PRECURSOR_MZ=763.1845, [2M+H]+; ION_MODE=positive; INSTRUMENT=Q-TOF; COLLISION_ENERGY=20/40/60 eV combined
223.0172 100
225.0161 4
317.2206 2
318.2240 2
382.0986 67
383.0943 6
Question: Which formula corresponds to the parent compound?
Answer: C18H15N5O3S
Question: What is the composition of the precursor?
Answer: C36H31N10O6S2+
Question: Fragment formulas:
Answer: 223.0172 C9H7N2O3S+
Question: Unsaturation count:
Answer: 14
Question: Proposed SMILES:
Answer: CS(=O)(=O)c1nc(C(=O)Nc2cccc(-c3cn[nH]c3)c2)c2ccccn12
Question: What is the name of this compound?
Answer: 3-methanesulfonyl-N-[3-(1H-pyrazol-4-yl)phenyl]imidazo[1,5-a]pyridine-1-carboxamide
